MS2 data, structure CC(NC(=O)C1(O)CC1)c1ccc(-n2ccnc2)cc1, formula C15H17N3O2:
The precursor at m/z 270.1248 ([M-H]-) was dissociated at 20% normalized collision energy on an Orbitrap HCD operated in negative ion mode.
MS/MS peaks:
faint, ≤ 5 %: m/z 40.0188 [C2H2N-], 41.9980 [CNO-], 67.0296 [C3H3N2-], 98.0605 [C5H8NO-], 169.0765 [C11H9N2-], 171.0923 [C11H11N2-], 199.1238, 227.1060, 255.1005 [C14H13N3O2-]
moderate, 5–30 %: m/z 143.0609 [C9H7N2-], 212.0824 [C12H10N3O-], 252.1137 [C15H14N3O-]
intense, > 30 %: m/z 242.1293 [C14H16N3O-], 270.1243 [C15H16N3O2-]
